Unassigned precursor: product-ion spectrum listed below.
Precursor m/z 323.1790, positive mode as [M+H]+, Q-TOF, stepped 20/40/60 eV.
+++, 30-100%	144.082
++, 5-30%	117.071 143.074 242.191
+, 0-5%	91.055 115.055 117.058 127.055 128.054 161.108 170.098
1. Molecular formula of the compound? C17H26N2O2S
2. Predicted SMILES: CCCC(CCC)S(=O)(=O)NCCc1c[nH]c2ccccc12
